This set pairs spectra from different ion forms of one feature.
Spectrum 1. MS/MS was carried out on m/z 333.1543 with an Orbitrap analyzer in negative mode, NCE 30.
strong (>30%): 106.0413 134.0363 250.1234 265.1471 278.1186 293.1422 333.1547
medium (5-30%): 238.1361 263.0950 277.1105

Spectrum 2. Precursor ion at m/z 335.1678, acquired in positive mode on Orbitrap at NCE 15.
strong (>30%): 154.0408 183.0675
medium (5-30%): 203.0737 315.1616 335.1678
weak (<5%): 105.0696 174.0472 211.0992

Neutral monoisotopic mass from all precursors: 334.1616 from 333.1543 as [M-H]-, 334.1605 from 335.1678 as [M+H]+.
MolecularFormula: C17H20F2N4O. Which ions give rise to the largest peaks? from the [M-H]- precursor, 293.1422 C17H17N4O-; 278.1186 C16H14N4O-; 277.1105 C16H13N4O-; 134.0363 C6H4N3O-; 106.0413 C5H4N3-. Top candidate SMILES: Cn1ncc(NC(=O)N2CC(C)(C)C2c2ccccc2)c1C(F)F.
